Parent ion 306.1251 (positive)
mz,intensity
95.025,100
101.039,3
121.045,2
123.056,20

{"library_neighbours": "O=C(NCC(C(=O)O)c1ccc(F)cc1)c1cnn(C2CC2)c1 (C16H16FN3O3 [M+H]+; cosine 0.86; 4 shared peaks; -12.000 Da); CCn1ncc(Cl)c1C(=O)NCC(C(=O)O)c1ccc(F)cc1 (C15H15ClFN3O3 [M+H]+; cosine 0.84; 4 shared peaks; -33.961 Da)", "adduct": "[M+H]+", "candidate_formulas": "C15H16FN3O3 (+0.8 ppm), C13H21FNO4P (-4.6 ppm), C13H13F2N7 (-7.3 ppm); 41 CHNOPSFCl formulas within 10 ppm", "formula": "C15H16FN3O3", "fragments": "101.039 C8H5+", "smiles": "CCn1cc(C(=O)NCC(C(=O)O)c2ccc(F)cc2)cn1", "instrument": "Bruker timsTOF Pro 2", "collision_energy": "60 eV", "ccs": "169.8"}
